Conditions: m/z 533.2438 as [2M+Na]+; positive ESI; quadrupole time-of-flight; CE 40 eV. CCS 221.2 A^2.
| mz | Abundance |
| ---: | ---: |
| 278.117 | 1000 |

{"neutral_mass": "255.1271", "formula": "C13H18FNO3", "precursor_ion": "C26H36F2N2NaO6+"}
